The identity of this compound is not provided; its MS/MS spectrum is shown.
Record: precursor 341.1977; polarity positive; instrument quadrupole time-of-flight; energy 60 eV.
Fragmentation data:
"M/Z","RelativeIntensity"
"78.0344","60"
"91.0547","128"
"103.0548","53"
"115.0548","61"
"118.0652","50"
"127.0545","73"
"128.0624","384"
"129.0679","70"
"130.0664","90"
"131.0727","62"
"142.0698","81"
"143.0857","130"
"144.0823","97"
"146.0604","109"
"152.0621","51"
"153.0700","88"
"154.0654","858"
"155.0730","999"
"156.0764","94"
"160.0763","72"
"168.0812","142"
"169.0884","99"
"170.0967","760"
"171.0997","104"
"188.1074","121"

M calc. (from [M+H]+): 341.1977 - 1.0073 = 340.1904 Da
Accurate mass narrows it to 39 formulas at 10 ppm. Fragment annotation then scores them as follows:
C19H24N4O2 +1.5 ppm, 93%
C12H21FN10O +6.0 ppm, 74%
C15H20N10 +9.4 ppm, 83%
Preferred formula C19H24N4O2 -- +1.5 ppm, RDBE 10, strongest fragment support.
Sub-formulas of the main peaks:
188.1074 C12H14NO+, loss of C7H11N3O
170.0967 C12H12N+, loss of C7H13N3O2
168.0812 C12H10N+, loss of C7H15N3O2
155.0730 C11H9N+, loss of C8H16N3O2
154.0654 C11H8N+, loss of C8H17N3O2
146.0604 C9H8NO+, loss of C10H17N3O
143.0857 C11H11+, loss of C8H14N4O2
128.0624 C10H8+, loss of C9H17N4O2
91.0547 C7H7+, loss of C12H18N4O2
Structural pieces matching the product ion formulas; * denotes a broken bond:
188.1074 *C(=O)c1cc(C)ccc1N1CCCC1
91.0547 *c1ccc(C)cc1*
Verdict: c1c(C)ccc(N2CCCC2)c1C(=O)NC1CC(O)C1n1cccn1 (formula C19H24N4O2).
